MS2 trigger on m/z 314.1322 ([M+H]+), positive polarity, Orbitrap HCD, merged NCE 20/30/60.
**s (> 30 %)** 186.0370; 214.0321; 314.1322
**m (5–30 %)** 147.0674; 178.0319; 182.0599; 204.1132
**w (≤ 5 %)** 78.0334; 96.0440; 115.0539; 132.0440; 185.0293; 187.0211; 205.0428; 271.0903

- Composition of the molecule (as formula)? C17H19N3OS
- Candidate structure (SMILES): CN1CCN(C(=O)c2cccnc2Sc2ccccc2)CC1
